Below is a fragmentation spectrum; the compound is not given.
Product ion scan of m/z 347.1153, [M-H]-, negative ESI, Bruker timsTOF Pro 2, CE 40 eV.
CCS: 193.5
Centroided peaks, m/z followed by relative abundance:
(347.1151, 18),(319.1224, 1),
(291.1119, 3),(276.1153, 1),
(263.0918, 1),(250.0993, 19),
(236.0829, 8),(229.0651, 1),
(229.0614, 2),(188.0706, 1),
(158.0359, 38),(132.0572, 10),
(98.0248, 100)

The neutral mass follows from [M-H]- as 347.1153 + 1.0073 = 348.1226 Da.
Got 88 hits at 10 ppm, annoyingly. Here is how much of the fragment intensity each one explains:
C19H16N4O3 +1.0 ppm, 100%
C12H16N10OS -1.0 ppm, 99%
C13H17N8O2P +3.9 ppm, 100%
Coverage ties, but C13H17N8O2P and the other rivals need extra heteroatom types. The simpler C19H16N4O3 is right (+1.0 ppm; RDBE 14).
Peak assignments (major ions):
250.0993 C15H12N3O-, loss of C4H3NO2
236.0829 C14H10N3O-, loss of C5H5NO2
158.0359 C8H4N3O-, loss of C11H11NO2
132.0572 C7H6N3-, loss of C12H9NO3
98.0248 C4H4NO2-, loss of C15H11N3O
Proposed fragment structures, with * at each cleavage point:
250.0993 *Cc1ccc(C(=O)Nc2cccc3cn[nH]c23)cc1
236.0829 *c1ccc(C(=O)Nc2cccc3cn[nH]c23)cc1
158.0359 *C(=O)Nc1cccc2cn[nH]c12
132.0572 *Nc1cccc2cn[nH]c12
Best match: 4-[(2,5-dioxopyrrolidin-1-yl)methyl]-N-(1H-indazol-7-yl)benzamide (C19H16N4O3), SMILES O=C(Nc1cccc2cn[nH]c12)c1ccc(CN2C(=O)CCC2=O)cc1
